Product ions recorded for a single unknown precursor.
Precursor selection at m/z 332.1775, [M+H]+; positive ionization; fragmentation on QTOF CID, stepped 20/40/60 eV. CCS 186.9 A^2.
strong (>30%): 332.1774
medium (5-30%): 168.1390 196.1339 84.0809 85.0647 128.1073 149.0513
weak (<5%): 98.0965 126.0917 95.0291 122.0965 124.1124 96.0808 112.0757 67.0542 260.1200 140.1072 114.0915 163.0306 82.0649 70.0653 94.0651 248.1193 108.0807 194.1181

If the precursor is [M+H]+, then M = 332.1775 - 1.0073 = 331.1702 Da.
Candidate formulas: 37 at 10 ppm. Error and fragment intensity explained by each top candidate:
C15H23F2N3O3 -1.6 ppm, 89%
C18H22FN3O2 +1.9 ppm, 97%
C13H25N5O3S +7.3 ppm, 89%
Looks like C18H22FN3O2 is the answer: fragments fit, +1.9 ppm, RDBE 9.
Sub-formulas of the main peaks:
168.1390 C10H18NO+, loss of C8H5FN2O
149.0513 C8H6FN2+, loss of C10H17NO2
128.1073 C7H14NO+, loss of C11H9FN2O
126.0917 C7H12NO+, loss of C11H11FN2O
98.0965 C6H12N+, loss of C12H11FN2O2
85.0647 C5H9O+, loss of C13H14FN3O
84.0809 C5H10N+, loss of C13H13FN2O2; tetrahydropyridinium (piperidine type)
Bond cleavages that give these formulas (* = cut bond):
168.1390 *C1CCCN(CC2CCCO2)C1
98.0965 *CN1CCCC(*)C1
85.0647 *CC1CCCO1
84.0809 *C1CCCN(*)C1
The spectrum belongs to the C18H22FN3O2 compound Fc1cccc(-c2noc(C3CCCN(CC4CCCO4)C3)n2)c1.
